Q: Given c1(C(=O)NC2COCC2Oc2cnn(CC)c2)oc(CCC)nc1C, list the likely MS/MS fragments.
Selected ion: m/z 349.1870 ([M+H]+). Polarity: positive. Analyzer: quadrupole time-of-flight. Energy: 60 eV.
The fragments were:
n	m/z	Abund	annotation
1	80.0502	5	C5H6N+
2	85.0402	3	C3H5N2O+
3	96.0814	100	C6H10N+
4	97.0411	7	C4H5N2O+
5	97.0534	2
6	113.0718	7	C5H9N2O+
7	120.0452	5	C7H6NO+
8	124.0766	53	C7H10NO+
9	125.0715	3	C6H9N2O+
10	126.0921	2	C7H12NO+
11	135.0573	3	C7H7N2O+
12	137.0716	14	C7H9N2O+
13	152.0712	9	C8H10NO2+
14	221.1293	3	C12H17N2O2+
